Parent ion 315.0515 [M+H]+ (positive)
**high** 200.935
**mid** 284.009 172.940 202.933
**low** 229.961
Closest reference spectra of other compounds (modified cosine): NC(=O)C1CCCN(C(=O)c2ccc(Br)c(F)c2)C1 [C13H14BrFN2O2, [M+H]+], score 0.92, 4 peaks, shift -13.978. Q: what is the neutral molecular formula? C13H16BrFN2O. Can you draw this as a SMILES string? CNC1CCCN(C(=O)c2cc(Br)ccc2F)C1. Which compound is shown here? 1-(5-bromo-2-fluorobenzoyl)-N-methylpiperidin-3-amine. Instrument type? Bruker timsTOF Pro 2. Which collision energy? 40 eV.
